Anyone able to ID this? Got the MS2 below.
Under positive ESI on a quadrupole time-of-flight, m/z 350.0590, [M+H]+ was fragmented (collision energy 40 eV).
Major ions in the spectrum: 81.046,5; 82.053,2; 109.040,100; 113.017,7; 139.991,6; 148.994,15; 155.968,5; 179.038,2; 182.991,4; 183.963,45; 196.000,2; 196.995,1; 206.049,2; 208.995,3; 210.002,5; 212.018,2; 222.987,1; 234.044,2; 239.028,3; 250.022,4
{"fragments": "250.022 C11H9ClN3S+; 183.963 C7H3ClNOS+; 155.968 C6H3ClNS+; 109.040 C5H5N2O+; 81.046 C4H5N2+", "formula": "C13H12ClN7OS", "groups": "amide, benzene ring, pyrazole, aryl chloride", "name": "N-{5-chloro-2-[(1-methyl-1H-1,2,3,4-tetrazol-5-yl)sulfanyl]phenyl}-1-methyl-1H-pyrazole-5-carboxamide", "smiles": "Cn1nccc1C(=O)Nc1cc(Cl)ccc1Sc1nnnn1C"}
